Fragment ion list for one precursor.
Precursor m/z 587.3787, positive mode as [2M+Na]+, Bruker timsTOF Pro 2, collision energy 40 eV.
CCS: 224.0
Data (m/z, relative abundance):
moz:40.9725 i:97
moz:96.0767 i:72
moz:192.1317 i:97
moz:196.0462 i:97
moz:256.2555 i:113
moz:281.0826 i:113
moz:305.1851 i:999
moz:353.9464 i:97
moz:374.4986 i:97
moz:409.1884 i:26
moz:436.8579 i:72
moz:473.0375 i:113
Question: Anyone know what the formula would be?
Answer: C15H26N2O3
Question: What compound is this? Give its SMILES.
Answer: O=C1CCCC(CC(=O)NCC2(O)CCCC2(C)C)N1
Question: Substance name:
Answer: N-[(1-hydroxy-2,2-dimethylcyclopentyl)methyl]-2-(6-oxopiperidin-2-yl)acetamide
